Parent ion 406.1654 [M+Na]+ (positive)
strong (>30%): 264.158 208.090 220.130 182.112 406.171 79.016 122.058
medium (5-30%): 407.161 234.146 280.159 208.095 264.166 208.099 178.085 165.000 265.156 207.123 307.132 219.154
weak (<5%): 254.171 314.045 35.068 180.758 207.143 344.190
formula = C19H29NO5S
smiles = CC(C)(C)CC(CO)NC(=O)C1(S(=O)(=O)c2ccccc2)CCOCC1
instrument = Bruker timsTOF Pro 2
collision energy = 40 eV
ccs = 192.8
